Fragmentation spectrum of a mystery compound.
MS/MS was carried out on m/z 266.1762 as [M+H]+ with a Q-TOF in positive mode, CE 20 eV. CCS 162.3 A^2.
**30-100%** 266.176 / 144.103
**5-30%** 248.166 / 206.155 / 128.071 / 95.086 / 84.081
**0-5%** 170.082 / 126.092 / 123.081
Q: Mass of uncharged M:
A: 265.1678
Q: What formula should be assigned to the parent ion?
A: C15H24NO3+
Q: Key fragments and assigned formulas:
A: 206.155 C13H20NO+; 144.103 C7H14NO2+; 128.071 C6H10NO2+
Q: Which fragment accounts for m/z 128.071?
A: C6H10NO2+
Q: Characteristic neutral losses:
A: C2H4O2 (acetic acid) to 206.155
Q: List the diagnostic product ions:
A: 84.081 = tetrahydropyridinium (piperidine type)
Q: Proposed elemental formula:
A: C15H23NO3
Q: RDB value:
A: 5
Q: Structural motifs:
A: carboxylic acid, amide, piperidine
Q: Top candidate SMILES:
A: O=C(O)CC1CCCCN1C(=O)CC1=CCCCC1
